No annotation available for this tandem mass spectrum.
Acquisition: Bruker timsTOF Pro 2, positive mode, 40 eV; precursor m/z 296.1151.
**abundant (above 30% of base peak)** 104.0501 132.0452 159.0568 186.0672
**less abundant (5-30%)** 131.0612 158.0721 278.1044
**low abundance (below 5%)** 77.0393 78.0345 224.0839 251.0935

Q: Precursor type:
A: [M+H]+
Q: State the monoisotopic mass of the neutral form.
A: 295.1069
Q: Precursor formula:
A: C15H14N5O2+
Q: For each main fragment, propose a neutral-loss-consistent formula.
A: 278.1044 C15H12N5O+, 186.0672 C10H8N3O+, 158.0721 C9H8N3+, 132.0452 C8H6NO+, 104.0501 C7H6N+, 77.0393 C6H5+
Q: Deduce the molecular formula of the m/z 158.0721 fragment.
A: C9H8N3+
Q: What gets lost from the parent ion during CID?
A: H2O (water) to 278.1044
Q: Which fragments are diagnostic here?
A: 77.0393 = phenyl
Q: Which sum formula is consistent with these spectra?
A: C15H13N5O2
Q: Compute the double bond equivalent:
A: 12
Q: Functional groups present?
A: amide, phenol, benzene ring, pyridine
Q: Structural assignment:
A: Cc1cc(-n2cncn2)ccc1C(=O)Nc1cnccc1O
